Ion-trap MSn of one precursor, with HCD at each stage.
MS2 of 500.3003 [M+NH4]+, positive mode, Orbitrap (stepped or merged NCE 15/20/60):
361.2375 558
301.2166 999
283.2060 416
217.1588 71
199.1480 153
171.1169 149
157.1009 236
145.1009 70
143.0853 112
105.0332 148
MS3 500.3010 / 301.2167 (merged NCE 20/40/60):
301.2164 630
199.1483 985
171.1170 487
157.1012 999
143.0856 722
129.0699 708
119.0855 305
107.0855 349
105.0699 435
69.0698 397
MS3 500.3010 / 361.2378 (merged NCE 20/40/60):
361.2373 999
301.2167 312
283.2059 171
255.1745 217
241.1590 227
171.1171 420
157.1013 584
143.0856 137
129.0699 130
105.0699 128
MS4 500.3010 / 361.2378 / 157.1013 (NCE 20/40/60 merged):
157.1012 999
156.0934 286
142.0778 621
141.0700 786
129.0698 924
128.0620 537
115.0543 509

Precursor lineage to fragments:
C29H42NO6+, minus C9H13NO4 gives C20H29O2+
C29H42NO6+, minus C7H9NO2 gives C22H33O4+, minus C10H20O4 gives C12H13+
FORMULA: C29H38O6
SMILES: CC(=O)OC1C(OC(=O)c2ccccc2)C2C(C)(C)CC(=O)CC2(C)C23CCC(C)(C2)C(O)CC13
